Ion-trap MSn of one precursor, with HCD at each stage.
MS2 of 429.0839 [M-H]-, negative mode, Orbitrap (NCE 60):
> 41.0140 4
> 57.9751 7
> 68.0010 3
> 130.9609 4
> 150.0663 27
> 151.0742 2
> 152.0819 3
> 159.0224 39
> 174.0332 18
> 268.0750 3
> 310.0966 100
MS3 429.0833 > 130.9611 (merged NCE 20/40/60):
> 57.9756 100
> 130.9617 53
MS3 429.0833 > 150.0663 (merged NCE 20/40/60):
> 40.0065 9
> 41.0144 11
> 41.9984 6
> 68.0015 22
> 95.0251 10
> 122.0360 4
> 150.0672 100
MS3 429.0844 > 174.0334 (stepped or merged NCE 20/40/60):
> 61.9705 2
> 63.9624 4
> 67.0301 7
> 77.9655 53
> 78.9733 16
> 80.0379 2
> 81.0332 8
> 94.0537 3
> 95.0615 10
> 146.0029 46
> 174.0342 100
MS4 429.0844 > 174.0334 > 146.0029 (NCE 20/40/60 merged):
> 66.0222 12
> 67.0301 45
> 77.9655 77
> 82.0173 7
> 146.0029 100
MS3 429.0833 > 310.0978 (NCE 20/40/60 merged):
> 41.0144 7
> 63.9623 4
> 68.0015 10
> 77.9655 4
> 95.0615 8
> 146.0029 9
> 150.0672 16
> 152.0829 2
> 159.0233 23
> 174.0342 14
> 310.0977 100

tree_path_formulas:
C15H21N6O3S3- -(C13H20N3O3S)-> C2HN3S2-
C15H21N6O3S3- -(C10H13N3OS2)-> C5H8N3O2S- -(C2H4)-> C3H4N3O2S-
Write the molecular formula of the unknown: C15H22N6O3S3. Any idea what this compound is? 1-[(1-ETHYL-1H-IMIDAZOL-4-YL)SULFONYL]-N-[5-(ETHYLSULFANYL)-1,3,4-THIADIAZOL-2-YL]PIPERIDINE-4-CARBOXAMIDE. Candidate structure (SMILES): CCSc1nnc(NC(=O)C2CCN(S(=O)(=O)c3cn(CC)cn3)CC2)s1.
